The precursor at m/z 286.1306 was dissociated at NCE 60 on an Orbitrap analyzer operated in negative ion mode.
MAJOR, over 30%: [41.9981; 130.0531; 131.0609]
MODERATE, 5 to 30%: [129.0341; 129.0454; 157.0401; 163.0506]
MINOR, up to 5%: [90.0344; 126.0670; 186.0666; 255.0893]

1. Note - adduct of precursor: [M-H]-
2. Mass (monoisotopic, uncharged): 287.1382
3. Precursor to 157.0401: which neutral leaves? C5H11N3O
4. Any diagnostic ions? 41.9981 = cyanate
5. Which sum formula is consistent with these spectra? C14H17N5O2
6. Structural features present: amide, urea, benzene ring, pyrazole
7. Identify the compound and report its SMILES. CNC(=O)NC1CN(C(=O)Cc2ccc3cn[nH]c3c2)C1
